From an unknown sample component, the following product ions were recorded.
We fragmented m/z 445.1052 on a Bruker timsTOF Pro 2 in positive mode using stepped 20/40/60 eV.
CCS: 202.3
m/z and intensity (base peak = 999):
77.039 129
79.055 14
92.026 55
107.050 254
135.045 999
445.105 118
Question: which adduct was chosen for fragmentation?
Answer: [M+H]+
Question: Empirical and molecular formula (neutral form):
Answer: C19H19F3N2O5S
Question: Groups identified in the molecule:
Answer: amide; methoxy; sulfonamide; benzene ring; piperazine; trifluoromethyl
Question: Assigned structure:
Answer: COc1cccc(C(=O)N2CCN(S(=O)(=O)c3ccc(OC(F)(F)F)cc3)CC2)c1
